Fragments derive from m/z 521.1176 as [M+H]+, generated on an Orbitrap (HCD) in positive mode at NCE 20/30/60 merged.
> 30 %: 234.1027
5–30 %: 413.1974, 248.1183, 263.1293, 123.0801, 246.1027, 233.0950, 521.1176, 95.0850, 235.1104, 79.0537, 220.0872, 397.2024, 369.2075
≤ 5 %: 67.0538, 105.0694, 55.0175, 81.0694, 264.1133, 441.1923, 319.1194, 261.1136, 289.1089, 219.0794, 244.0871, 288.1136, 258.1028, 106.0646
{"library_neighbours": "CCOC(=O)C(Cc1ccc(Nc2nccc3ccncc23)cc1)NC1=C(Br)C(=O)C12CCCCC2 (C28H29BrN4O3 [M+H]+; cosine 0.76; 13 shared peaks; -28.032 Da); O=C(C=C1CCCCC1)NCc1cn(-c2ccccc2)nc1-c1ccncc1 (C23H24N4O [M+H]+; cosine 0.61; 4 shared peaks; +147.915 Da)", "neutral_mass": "520.1110", "formula": "C26H25BrN4O3", "class": "Carboxylic acids and derivatives / Amino acids, peptides, and analogues", "groups": "carboxylic acid; ketone; aniline nitrogen; benzene ring; pyridine", "smiles": "O=C(O)C(Cc1ccc(Nc2nccc3ccncc23)cc1)NC1=C(Br)C(=O)C12CCCCC2", "name": "Zaurategrast"}
